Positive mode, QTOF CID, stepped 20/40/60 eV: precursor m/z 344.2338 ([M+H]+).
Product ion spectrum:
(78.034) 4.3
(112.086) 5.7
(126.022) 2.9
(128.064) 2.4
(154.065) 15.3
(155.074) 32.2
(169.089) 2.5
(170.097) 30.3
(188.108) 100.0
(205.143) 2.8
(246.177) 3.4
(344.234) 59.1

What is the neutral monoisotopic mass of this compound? 343.2260
Formulas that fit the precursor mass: C11H31FN7O2P (+1.3 ppm), C20H29N3O2 (+1.6 ppm), C10H27F2N9O2 (+2.8 ppm), C17H33N3O2S (-8.2 ppm), C16H25N9 (+9.4 ppm); 21 CHNOPSFCl formulas within 10 ppm
Chemical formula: C20H29N3O2
Detected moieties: amide; aniline nitrogen; benzene ring; pyrrolidine
Name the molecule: N-[2-(cyclopentylformamido)ethyl]-5-methyl-2-(pyrrolidin-1-yl)benzamide
Translate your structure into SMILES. C(=O)(NCCNC(=O)c1cc(C)ccc1N1CCCC1)C1CCCC1
